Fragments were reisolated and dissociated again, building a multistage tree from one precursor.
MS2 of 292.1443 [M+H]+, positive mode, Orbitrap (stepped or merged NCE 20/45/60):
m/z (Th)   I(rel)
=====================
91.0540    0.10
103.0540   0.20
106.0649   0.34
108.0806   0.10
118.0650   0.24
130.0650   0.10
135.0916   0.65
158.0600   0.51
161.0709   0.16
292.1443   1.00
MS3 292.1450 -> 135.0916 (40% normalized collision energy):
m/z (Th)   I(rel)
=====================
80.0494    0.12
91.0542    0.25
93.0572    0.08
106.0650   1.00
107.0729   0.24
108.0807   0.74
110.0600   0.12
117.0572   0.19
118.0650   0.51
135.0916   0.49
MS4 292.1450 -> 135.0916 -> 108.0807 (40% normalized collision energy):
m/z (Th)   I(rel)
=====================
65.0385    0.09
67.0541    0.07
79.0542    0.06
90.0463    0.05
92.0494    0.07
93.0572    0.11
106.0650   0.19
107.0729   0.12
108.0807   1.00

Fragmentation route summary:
C18H18N3O+ -(C10H7NO)-> C8H11N2+ -(CHN)-> C7H10N+
What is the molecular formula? C18H17N3O. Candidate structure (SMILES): Cc1cccc2cc(C(=O)N3CCc4ncccc4C3)[nH]c12.
